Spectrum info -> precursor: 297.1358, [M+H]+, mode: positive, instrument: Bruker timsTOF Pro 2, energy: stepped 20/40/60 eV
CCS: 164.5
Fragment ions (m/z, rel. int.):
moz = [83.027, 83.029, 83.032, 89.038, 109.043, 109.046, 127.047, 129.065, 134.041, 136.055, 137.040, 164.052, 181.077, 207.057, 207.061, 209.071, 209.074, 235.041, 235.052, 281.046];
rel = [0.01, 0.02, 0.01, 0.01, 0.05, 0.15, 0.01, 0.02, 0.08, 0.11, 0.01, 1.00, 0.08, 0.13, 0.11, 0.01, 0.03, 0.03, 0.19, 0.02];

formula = C13H17FN4O3
groups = amide; aniline nitrogen; urea; benzene ring; aryl fluoride
smiles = CCNC(=O)NC(=O)CNc1cc(C(N)=O)cc(F)c1C
